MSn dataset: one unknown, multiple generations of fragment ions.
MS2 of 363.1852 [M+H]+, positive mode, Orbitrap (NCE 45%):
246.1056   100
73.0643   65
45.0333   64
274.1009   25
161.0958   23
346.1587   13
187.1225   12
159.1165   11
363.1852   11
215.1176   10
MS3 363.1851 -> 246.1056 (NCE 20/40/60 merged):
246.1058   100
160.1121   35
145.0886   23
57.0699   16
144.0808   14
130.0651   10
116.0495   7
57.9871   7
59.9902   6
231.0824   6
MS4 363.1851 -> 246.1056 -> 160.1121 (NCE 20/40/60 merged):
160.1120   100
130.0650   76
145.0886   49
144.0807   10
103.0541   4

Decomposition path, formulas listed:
C18H27N4O2S+ -(C5H11NO2)-> C13H16N3S+
Q: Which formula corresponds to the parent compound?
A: C18H26N4O2S
Q: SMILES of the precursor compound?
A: COCCCn1c(SCC(N)=O)nnc1-c1ccc(C(C)(C)C)cc1
